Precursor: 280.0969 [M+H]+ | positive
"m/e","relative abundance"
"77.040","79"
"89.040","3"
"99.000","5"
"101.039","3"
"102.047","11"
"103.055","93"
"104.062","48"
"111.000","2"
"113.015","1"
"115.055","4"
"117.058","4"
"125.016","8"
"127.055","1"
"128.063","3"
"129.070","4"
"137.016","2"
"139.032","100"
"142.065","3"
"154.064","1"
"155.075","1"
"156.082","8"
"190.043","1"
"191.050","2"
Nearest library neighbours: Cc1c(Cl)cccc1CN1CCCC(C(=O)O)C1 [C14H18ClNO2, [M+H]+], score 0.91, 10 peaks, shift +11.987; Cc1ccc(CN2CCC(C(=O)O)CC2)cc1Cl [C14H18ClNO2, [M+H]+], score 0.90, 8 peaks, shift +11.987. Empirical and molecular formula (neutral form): C12H14ClN5O. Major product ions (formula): 139.032 C8H8Cl+; 104.062 C8H8+; 103.055 C8H7+; 102.047 C8H6+; 77.040 C6H5+. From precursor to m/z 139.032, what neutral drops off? C4H7N5O. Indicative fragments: 125.016 = chlorobenzyl, 77.040 = phenyl. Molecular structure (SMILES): c1(Cl)ccc(Cn2cc(CNC(N)=O)nn2)c(C)c1. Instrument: Bruker timsTOF Pro 2. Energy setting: 60 eV. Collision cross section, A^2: 166.2.
